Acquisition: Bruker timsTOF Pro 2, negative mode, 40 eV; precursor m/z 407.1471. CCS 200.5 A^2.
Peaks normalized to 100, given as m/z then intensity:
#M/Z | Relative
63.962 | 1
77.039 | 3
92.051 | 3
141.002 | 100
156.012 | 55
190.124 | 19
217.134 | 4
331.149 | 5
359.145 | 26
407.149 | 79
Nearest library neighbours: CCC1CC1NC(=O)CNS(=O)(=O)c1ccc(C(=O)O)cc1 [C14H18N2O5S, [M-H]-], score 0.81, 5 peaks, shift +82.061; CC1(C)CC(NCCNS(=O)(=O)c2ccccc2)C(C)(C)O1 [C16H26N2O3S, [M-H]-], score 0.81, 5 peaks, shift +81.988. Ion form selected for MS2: [M-H]-. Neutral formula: C20H28N2O3S2. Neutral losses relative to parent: CH4S (methanethiol) to 359.145. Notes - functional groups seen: amide; sulfonamide; thioether; benzene ring. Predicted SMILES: CSCCC(NS(=O)(=O)c1ccccc1)C(=O)NCC1CC2CC1C1CC21.
